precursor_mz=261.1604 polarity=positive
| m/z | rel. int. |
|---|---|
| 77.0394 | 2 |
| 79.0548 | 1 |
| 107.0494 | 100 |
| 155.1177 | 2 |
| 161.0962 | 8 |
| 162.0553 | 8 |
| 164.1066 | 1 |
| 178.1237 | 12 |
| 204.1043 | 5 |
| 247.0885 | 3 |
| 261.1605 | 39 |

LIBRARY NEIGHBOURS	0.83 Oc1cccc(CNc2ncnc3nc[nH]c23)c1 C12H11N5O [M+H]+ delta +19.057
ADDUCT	[M+H]+
NEUTRAL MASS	260.1525
CANDIDATE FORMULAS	C15H20N2O2 (+2.5 ppm), C13H25O3P (-3.9 ppm), C10H21ClN6 (+5.8 ppm), C8H17FN8O (+8.4 ppm); 8 CHNOPSFCl formulas within 10 ppm
FORMULA	C15H20N2O2
GROUPS	phenol, urea, benzene ring
SMILES	N(C(=O)N(Cc1cccc(O)c1)CC1CC1)C1CC1
NAME	3-cyclopropyl-1-(cyclopropylmethyl)-1-[(3-hydroxyphenyl)methyl]urea
INSTRUMENT	Bruker timsTOF Pro 2
COLLISION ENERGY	20 eV
